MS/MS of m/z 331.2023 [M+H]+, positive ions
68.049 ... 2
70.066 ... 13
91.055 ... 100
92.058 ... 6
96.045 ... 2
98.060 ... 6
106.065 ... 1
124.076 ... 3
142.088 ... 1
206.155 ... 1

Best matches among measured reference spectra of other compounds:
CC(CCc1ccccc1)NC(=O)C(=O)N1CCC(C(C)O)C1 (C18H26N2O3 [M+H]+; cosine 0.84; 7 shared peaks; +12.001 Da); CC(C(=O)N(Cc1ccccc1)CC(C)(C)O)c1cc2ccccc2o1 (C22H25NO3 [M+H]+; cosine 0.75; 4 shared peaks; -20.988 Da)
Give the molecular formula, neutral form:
C19H26N2O3
Label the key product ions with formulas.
98.060 C5H8NO+; 91.055 C7H7+; 70.066 C4H8N+
Structure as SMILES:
CN1CC(C(=O)N2CCC(OCCCc3ccccc3)C2)CC1=O
Can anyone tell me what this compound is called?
1-methyl-4-[3-(3-phenylpropoxy)pyrrolidine-1-carbonyl]pyrrolidin-2-one
Instrument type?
Bruker timsTOF Pro 2
Energy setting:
60 eV
CCS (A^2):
174.0
